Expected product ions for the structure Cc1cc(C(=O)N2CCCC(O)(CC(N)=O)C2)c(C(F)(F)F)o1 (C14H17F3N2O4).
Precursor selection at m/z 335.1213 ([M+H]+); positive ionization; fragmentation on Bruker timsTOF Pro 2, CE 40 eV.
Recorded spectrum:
> 30 %: m/z 177.0164 [C7H4F3O2+]
5–30 %: m/z 149.0212 [C6H4F3O+]	260.0718
≤ 5 %: m/z 101.0200 [C5H3F2+]	121.0263 [C5H4F3+]	124.0762 [C7H10NO+]	232.0768	257.0905 [C12H12F3N2O+]	272.0883 [C13H13F3NO2+]
